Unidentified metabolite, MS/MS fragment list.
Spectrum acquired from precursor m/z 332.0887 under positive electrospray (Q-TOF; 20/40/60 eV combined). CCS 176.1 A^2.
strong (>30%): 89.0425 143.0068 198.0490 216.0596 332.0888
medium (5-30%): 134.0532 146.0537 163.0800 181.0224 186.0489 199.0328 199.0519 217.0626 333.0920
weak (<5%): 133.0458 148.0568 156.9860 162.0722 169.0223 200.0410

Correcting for [M+H]+, the parent compound comes out at 332.0887 - 1.0073 = 331.0814 Da.
Mass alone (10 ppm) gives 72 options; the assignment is C15H19ClFNO2S, error +1.6 ppm, RDBE 6.
Reading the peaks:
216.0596 C10H12ClFNO+, loss of C5H8OS
199.0328 C10H9ClFO+, loss of C5H11NOS
198.0490 C10H10ClFN+, loss of C5H10O2S
186.0489 C9H10ClFN+, loss of C6H10O2S
181.0224 C10H7ClF+, loss of C5H13NO2S
146.0537 C10H7F+, loss of C5H13ClNO2S
143.0068 C7H5ClF+, loss of C8H15NO2S
134.0532 C9H7F+, loss of C6H13ClNO2S
89.0425 C4H9S+, loss of C11H11ClFNO2
Matched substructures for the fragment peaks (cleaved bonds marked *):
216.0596 *NC1CCOC1c1ccc(Cl)c(F)c1
199.0328 *C1CCOC1c1ccc(Cl)c(F)c1
143.0068 *C(*)c1ccc(Cl)c(F)c1
89.0425 *C(CC)SC
Our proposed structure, CCC(SC)C(=O)NC1CCOC1c1ccc(Cl)c(F)c1, matches the formula C15H19ClFNO2S.
